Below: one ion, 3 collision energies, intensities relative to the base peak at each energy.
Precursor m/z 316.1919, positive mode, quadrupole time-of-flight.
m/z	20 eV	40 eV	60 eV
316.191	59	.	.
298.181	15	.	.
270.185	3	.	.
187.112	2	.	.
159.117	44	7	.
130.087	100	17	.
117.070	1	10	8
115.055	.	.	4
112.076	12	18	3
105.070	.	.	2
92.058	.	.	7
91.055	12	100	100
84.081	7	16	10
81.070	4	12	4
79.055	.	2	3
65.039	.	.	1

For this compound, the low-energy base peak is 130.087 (C6H12NO2+) and the high-energy base peak is 91.055 (C7H7+).
Ion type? [M+H]+
Exercise: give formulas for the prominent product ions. 298.181 C19H24NO2+, 159.117 C12H15+, 130.087 C6H12NO2+, 112.076 C6H10NO+, 91.055 C7H7+, 84.081 C5H10N+, 81.070 C6H9+
Formula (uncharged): C19H25NO3
Q: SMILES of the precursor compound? O=C(O)C1CCCN(C(=O)C2CCC(c3ccccc3)CC2)C1
